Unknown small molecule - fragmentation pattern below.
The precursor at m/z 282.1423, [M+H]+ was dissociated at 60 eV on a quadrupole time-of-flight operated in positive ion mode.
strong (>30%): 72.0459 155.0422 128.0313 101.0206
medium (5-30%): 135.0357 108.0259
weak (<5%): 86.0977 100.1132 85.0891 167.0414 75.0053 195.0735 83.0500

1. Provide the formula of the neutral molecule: C14H17F2N3O
2. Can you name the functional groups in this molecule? amide, benzene ring, imidazole, aryl fluoride
3. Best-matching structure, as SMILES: CC(C)C(C(=O)N(C)C)n1cnc2cc(F)c(F)cc21
4. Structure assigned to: 2-(5,6-difluoro-1H-1,3-benzodiazol-1-yl)-N,N,3-trimethylbutanamide
